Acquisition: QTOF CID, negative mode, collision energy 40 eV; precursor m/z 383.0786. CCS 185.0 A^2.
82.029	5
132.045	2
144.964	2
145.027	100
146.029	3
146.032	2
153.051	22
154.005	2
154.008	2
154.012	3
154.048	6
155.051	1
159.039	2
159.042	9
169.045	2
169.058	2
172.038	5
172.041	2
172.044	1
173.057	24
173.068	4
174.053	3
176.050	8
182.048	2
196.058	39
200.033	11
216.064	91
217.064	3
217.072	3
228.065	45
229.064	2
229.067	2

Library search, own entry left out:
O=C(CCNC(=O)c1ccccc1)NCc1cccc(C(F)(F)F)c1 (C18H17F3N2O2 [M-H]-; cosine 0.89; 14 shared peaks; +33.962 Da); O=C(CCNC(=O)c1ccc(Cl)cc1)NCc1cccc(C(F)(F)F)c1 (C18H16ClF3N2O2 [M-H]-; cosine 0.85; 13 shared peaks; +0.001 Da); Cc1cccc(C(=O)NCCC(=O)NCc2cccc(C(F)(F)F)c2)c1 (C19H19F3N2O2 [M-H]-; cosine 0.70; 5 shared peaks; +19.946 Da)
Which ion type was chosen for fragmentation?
[M-H]-
Neutral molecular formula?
C18H16ClF3N2O2
Write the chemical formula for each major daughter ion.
228.065 C11H9F3NO-, 216.064 C10H9F3NO-, 200.033 C9H5F3NO-, 196.058 C10H8F2NO-, 172.038 C8H5F3N-, 159.042 C8H6F3-, 145.027 C7H4F3-, 82.029 C4H4NO-
Identify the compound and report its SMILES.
O=C(CCNC(=O)c1ccccc1Cl)NCc1cccc(C(F)(F)F)c1
